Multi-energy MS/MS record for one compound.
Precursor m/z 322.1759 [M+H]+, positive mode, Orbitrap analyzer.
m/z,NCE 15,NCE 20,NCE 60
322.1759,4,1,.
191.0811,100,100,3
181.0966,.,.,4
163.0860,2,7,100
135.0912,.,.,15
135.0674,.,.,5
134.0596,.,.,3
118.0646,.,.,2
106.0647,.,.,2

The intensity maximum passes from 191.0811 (C10H11N2O2+) at low energy to 163.0860 (C9H11N2O+) at high energy.
Q: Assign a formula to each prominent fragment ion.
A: 191.0811 C10H11N2O2+, 163.0860 C9H11N2O+, 135.0912 C8H11N2+
Q: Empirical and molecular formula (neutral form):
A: C16H23N3O4
Q: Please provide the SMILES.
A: CC(C)CC(NC(=O)Cn1nc2c(cc1=O)CCCC2)C(=O)O
